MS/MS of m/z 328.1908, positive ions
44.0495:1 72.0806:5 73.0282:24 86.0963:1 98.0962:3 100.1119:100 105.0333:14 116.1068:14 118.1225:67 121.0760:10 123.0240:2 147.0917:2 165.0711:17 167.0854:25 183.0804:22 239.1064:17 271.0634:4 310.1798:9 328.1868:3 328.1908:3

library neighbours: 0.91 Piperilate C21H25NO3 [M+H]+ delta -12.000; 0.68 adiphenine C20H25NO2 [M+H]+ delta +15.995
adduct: [M+H]+
formula: C20H25NO3
precursor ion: C20H26NO3+
class: Diphenylmethanes
groups: ester, alcohol, tertiary amine, benzene ring
smiles: CCN(CC)CCOC(=O)C(O)(c1ccccc1)c1ccccc1
name: Benactyzine
instrument: Orbitrap ID-X
collision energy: NCE 30%
